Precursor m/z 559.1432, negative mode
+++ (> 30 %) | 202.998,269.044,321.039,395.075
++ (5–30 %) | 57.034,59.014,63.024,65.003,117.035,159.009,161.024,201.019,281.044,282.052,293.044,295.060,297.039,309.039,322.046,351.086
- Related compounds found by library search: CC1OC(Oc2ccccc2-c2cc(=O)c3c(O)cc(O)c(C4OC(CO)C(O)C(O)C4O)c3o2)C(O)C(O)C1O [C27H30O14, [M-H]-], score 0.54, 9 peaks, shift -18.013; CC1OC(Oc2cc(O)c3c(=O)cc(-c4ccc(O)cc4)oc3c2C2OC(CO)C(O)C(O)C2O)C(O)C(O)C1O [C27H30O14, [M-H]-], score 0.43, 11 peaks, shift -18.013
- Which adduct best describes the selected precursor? [M-H]-
- Predicted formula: C27H28O13
- Which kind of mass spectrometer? Orbitrap ID-X, MSn scans merged into one pseudo-MS2
- CE: stepped or merged NCE 20/30/40/60
